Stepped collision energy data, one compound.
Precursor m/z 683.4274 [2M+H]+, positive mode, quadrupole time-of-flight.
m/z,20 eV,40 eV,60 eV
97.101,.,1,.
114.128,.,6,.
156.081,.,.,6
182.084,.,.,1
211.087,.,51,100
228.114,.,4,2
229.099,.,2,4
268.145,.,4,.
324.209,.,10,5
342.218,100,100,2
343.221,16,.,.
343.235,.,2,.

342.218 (C20H28N3O2+) dominates at low energy and 211.087 (C13H11N2O+) at high energy.
Elemental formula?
C20H27N3O2
Resolved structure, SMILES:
CCC(NC(=O)c1cccc(NCc2ccccn2)c1)C(O)C(C)C
